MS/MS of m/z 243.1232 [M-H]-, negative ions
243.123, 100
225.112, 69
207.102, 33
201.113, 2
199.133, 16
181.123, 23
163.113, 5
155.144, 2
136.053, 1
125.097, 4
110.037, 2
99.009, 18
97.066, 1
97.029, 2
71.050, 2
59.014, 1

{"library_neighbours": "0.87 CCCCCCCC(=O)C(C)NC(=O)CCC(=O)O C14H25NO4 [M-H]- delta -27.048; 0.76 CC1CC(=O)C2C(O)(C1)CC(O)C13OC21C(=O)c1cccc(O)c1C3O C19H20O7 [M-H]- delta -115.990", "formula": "C12H20O5", "fragments": "225.112 C12H17O4-; 207.102 C12H15O3-; 199.133 C11H19O3-; 181.123 C11H17O2-; 163.113 C11H15O-; 125.097 C8H13O-; 99.009 C4H3O3-", "neutral_losses": "H2O (water) to 225.112; H4O2 (two waters) to 207.102; CO2 (carbon dioxide) to 199.133", "rdbe": "3", "class": "Medium-chain keto acids and derivatives", "smiles": "O=C(O)CCCCCCCC(=O)CCC(=O)O", "name": "4-Oxododecanedioic acid", "instrument": "Orbitrap ID-X", "collision_energy": "merged NCE 20/30/60"}
